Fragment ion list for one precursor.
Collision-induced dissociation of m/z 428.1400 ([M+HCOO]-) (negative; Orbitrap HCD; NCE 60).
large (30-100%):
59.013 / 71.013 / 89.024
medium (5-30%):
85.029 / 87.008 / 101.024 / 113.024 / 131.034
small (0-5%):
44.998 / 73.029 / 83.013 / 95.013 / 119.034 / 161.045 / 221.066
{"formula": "C14H25NO11", "class": "Organic oxygen compounds > Organooxygen compounds", "groups": "amide, alcohol, glycoside", "name": "N-acetyllactosamine", "smiles": "CC(=O)NC1C(O)OC(CO)C(OC2OC(CO)C(O)C(O)C2O)C1O"}
